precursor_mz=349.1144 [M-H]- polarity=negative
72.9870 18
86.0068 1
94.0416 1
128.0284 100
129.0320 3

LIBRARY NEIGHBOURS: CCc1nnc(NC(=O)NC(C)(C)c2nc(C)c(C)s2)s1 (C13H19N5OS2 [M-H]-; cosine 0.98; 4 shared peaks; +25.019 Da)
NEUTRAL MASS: 350.1213
FORMULA: C16H19FN4O2S
SMILES: CCc1nnc(NC(=O)NC2(c3ccc(F)cc3)CCOCC2)s1
INSTRUMENT: Bruker timsTOF Pro 2
COLLISION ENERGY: 40 eV
CCS: 186.4
